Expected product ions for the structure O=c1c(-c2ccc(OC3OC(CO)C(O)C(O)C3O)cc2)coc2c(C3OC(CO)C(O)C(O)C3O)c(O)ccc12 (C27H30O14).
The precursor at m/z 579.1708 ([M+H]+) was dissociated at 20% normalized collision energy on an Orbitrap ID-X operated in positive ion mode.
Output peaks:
297.0759 7 C17H13O5+
351.0862 2 C20H15O6+
381.0964 3 C21H17O7+
399.1071 17 C21H19O8+
417.1180 48 C21H21O9+
459.1280 6 C23H23O10+
561.1601 6 C27H29O13+
579.1705 100 C27H31O14+
